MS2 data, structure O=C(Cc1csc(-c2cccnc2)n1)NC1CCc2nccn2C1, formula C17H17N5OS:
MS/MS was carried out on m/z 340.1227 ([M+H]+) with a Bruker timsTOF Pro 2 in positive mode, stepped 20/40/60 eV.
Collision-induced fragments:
[81.0447,0.044]|[82.0526,0.069]|[95.0604,0.142]|[106.0527,0.065]|[119.0608,0.066]|[121.0764,0.303]|[138.1031,0.137]|[139.0871,0.081]|[164.0823,0.123]|[175.0331,0.147]|[203.0279,0.055]|[340.1230,1.000]
CCS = 172.4
